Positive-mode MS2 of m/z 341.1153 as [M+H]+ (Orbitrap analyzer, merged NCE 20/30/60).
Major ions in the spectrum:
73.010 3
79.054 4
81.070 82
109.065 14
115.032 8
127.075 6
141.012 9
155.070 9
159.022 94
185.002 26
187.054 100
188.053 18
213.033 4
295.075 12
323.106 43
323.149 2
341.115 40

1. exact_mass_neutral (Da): 340.1093
2. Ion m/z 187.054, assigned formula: C7H11N2O2S+
3. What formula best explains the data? C15H20N2O5S
4. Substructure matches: carboxylic acid; ester; amide; thiazole
5. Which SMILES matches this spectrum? Cc1nc(NC(=O)C2CCCCC2C(=O)O)sc1C(=O)OCC
